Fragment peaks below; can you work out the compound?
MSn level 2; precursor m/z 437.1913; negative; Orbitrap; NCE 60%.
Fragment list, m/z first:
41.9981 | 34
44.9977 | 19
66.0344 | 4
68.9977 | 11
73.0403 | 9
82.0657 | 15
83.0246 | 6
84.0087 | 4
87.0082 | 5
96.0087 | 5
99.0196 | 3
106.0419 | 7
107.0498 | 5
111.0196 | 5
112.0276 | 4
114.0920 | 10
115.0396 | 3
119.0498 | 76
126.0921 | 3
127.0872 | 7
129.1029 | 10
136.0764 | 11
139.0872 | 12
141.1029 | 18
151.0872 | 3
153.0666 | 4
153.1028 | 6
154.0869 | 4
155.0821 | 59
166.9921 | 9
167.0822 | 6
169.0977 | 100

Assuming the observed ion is [M+HCOO]-, M is 437.1913 - 44.9982 = 392.1931 Da.
The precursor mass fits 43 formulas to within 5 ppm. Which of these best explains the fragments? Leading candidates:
C13H25FN8O5 -0.2 ppm, 98%
C14H29N6O5P -1.5 ppm, 98%
C16H24N8O4 +2.7 ppm, 98%
C20H28N2O6 -4.2 ppm, 98%
Both C20H28N2O6 and C16H24N8O4 account for the product ions equally. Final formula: C20H28N2O6 (-4.2 ppm, RDBE 8).
Given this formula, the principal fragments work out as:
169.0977 C8H13N2O2-, loss of C13H16O6
155.0821 C7H11N2O2-, loss of C14H18O6
119.0498 C8H7O-, loss of C13H22N2O7
44.9977 CHO2-, loss of C20H28N2O6
41.9981 CNO-, loss of C20H29NO7; cyanate
Structure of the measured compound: JPM-OEt, C20H28N2O6, CCOC(=O)C1OC1C(=O)NC(CC(C)C)C(=O)NCCc1ccc(O)cc1.
